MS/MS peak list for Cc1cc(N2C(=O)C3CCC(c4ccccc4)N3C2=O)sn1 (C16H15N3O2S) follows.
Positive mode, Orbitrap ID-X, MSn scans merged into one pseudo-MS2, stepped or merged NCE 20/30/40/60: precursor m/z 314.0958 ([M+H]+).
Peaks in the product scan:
large | 128.062 [C10H8+] 129.070 [C10H9+] 141.011 [C5H5N2OS+] 146.096 [C10H12N+] 314.096 [C16H16N3O2S+]
medium | 56.013 [C2H2NO+] 91.054 [C7H7+] 99.985 102.046 [C8H6+] 145.065 [C10H9O+]
small | 78.046 [C6H6+] 114.024 [C4H6N2S+]
